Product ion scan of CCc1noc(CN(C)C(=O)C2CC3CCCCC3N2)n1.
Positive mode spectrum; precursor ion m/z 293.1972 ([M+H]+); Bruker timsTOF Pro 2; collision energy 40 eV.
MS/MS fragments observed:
| m/e | Abund % |
| ----- | ----- |
| 124.113 | 100 |
| 81.071 | 20 |
| 79.055 | 6 |
| 107.086 | 4 |
